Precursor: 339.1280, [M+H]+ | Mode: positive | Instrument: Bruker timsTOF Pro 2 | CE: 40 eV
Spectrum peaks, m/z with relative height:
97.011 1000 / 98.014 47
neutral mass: 338.1201
candidate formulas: C18H18N4OS (+1.7 ppm), C15H25ClFO3P (-2.0 ppm), C16H20FN2O3P (+3.4 ppm), C14H26O5S2 (-4.3 ppm); 70 CHNOPSFCl formulas within 10 ppm
formula: C18H18N4OS
fragments: 97.011 C5H5S+
name: 2-{4-[(thiophen-3-yl)methyl]piperazine-1-carbonyl}quinoxaline
smiles: O=C(c1cnc2ccccc2n1)N1CCN(Cc2ccsc2)CC1
